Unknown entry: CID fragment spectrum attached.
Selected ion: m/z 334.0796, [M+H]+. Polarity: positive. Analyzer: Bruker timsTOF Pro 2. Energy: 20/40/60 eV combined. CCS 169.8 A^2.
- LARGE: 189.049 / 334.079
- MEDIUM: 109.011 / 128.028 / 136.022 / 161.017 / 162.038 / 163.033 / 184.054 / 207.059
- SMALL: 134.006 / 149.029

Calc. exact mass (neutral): 333.0718
Precursor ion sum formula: C14H16N5OS2+
Ion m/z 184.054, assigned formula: C7H10N3OS+
Single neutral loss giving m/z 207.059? C4H5N3S
Formula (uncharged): C14H15N5OS2
Substructure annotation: aniline nitrogen; benzene ring; morpholine; thiazole
Assigned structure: c1cccc2sc(NCC3CN(c4nncs4)CCO3)nc12
